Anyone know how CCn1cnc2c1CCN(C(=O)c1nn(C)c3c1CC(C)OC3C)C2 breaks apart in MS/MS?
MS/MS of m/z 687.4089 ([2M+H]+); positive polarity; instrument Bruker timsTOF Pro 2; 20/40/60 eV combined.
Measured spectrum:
344.2087[100] (C18H26N5O2+)
193.0981[15] (C10H13N2O2+)
135.0918[18] (C8H11N2+)
123.0933[5] (C7H11N2+)
Collision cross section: 261.0
